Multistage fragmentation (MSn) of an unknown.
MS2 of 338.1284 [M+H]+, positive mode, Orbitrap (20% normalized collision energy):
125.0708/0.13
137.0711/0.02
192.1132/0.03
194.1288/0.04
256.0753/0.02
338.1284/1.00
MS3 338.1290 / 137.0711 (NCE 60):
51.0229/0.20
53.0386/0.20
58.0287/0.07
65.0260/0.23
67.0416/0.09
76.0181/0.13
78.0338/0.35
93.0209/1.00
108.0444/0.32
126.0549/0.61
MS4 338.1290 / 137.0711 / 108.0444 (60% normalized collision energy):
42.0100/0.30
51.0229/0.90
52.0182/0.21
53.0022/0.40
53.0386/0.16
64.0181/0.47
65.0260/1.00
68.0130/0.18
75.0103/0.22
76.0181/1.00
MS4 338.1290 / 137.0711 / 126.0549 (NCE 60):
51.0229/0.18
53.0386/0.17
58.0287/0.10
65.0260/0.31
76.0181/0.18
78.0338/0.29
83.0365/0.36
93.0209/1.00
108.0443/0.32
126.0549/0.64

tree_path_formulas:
C14H20N5O3S+, minus C7H11N3O2S gives C7H9N2O+, minus CH3N gives C6H6NO+
Question: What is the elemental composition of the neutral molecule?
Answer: C14H19N5O3S
Question: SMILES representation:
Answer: COc1ccnc(N2CCN(S(=O)(=O)c3cn[nH]c3C)CC2)c1
